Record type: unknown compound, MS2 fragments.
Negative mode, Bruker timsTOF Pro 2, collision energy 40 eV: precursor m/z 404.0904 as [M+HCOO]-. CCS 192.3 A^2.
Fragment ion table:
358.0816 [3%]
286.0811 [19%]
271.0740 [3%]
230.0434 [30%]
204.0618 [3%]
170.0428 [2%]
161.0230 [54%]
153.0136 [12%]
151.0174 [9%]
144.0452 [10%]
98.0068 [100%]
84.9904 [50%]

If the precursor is [M+HCOO]-, then M = 404.0904 - 44.9982 = 359.0922 Da.
Of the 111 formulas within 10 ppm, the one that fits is C15H16F3N3O2S (+1.9 ppm, RDBE 8).
Fragment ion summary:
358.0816 C15H15F3N3O2S-, loss of formic acid from the adduct (CH2O2)
230.0434 C10H7F3NO2-, loss of C6H10N2O2S
161.0230 C7H4F3O-, loss of C9H13N3O3S
144.0452 C9H6NO-, loss of C7H11F3N2O3S
98.0068 C4H4NS-, loss of C12H13F3N2O4
84.9904 CF3O-, loss of C15H17N3O3S
Give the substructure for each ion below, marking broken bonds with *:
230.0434 *C(=O)NC(C)c1ccc(OC(F)(F)F)cc1
161.0230 *c1ccc(OC(F)(F)F)cc1
144.0452 *C(=O)NC(C)c1ccc(*)cc1
98.0068 *c1ncc(C)s1
The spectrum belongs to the C15H16F3N3O2S compound Cc1cnc(CNC(=O)NC(C)c2ccc(OC(F)(F)F)cc2)s1.
Similar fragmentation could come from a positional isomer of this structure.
